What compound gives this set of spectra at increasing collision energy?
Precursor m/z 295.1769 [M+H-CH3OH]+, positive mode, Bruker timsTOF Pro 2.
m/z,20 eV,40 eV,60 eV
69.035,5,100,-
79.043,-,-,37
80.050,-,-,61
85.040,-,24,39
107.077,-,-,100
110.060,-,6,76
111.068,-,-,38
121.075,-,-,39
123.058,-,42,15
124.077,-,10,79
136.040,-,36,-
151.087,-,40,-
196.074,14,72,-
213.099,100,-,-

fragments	213.099 C8H13N4O3+; 196.074 C8H10N3O3+; 124.077 C7H10NO+; 111.068 C4H7N4+; 110.060 C6H8NO+; 80.050 C5H6N+; 69.035 C4H5O+
formula	C15H26N4O4
smiles	CCC(CC)(CNC(=O)c1cn(C2COCC2OC)nn1)OC
